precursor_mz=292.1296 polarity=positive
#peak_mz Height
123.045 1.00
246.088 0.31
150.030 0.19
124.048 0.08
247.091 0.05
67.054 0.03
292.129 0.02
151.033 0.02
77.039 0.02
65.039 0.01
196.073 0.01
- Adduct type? [M+H]+
- Candidate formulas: C14H17N3O4 (+1.4 ppm), C11H18FN3O5 (-2.5 ppm), C15H13N7 (-3.2 ppm), C13H22ClNO4 (-4.9 ppm); 24 CHNOPSFCl formulas within 10 ppm
- State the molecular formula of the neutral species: C14H17N3O4
- Molecular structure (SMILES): CCOC(=O)c1cn(C)nc1NC(=O)c1oc(C)cc1C
- Which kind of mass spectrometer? Bruker timsTOF Pro 2
- Collision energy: stepped 20/40/60 eV
- Collision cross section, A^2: 166.3
